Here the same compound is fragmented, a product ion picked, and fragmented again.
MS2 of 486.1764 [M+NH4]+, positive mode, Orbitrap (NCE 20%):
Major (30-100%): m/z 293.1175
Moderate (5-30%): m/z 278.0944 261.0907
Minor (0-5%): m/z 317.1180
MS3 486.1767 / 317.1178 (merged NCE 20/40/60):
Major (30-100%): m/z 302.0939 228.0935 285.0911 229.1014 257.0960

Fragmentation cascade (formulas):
C25H28NO9+, minus C4H11NO6 gives C21H17O3+
Question: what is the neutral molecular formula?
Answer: C25H24O9
Question: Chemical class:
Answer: Benzenoids > Benzene and substituted derivatives > Terphenyls
Question: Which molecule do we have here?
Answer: Echoside B
Question: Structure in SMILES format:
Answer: COc1c(-c2ccccc2)cc(OC2OC(C(=O)O)C(O)C(O)C2O)c(-c2ccccc2)c1O
Question: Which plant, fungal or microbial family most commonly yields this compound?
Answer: Streptomycetaceae
